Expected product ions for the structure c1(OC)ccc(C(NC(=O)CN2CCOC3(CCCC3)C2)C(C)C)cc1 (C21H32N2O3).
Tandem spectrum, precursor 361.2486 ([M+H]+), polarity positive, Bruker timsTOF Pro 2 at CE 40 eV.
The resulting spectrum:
mz = 163.1124, y = 73, label = C11H15O+
mz = 154.1234, y = 7, label = C9H16NO+
mz = 135.0809, y = 10, label = C9H11O+
mz = 121.0654, y = 100, label = C8H9O+
mz = 109.0652, y = 4, label = C7H9O+
mz = 91.0547, y = 3, label = C7H7+
Collision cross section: 195.0
